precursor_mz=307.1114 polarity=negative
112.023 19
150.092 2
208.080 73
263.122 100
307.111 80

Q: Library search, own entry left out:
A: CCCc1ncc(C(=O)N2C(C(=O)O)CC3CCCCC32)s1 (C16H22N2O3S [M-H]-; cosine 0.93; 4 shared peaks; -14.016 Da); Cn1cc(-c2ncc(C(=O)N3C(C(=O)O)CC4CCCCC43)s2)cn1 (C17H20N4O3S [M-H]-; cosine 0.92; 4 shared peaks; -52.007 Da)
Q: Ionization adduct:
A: [M-H]-
Q: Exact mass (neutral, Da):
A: 308.1195
Q: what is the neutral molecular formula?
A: C15H20N2O3S
Q: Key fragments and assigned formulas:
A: 263.122 C14H19N2OS-; 208.080 C11H14NOS-; 112.023 C5H6NS-
Q: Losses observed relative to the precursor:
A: CO2 (carbon dioxide) to 263.122
Q: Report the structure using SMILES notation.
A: CCc1ncc(C(=O)N2C(C(=O)O)CC3CCCCC32)s1
Q: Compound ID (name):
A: 1-(2-ethyl-1,3-thiazole-5-carbonyl)-octahydro-1H-indole-2-carboxylic acid
Q: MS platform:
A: Bruker timsTOF Pro 2
Q: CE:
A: 20 eV
Q: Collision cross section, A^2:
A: 176.4
